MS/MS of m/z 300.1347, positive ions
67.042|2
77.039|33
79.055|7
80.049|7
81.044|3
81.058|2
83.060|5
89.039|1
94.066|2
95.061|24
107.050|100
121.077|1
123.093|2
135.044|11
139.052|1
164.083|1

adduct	[M+H]+
neutral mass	299.1270
candidate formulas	C16H17N3O3 (+1.4 ppm), C10H23Cl2N5O (-1.8 ppm), C8H21N5O5S (+3.6 ppm), C12H23ClFNO4 (-8.5 ppm); 32 CHNOPSFCl formulas within 10 ppm
formula	C16H17N3O3
fragments	135.044 C8H7O2+; 107.050 C7H7O+; 95.061 C5H7N2+; 83.060 C4H7N2+; 79.055 C6H7+; 77.039 C6H5+
smiles	C(=O)(O)c1ccc(CNC(=O)c2cc(C3CC3)nn2C)cc1
instrument	Bruker timsTOF Pro 2
collision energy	60 eV
ccs	181.9
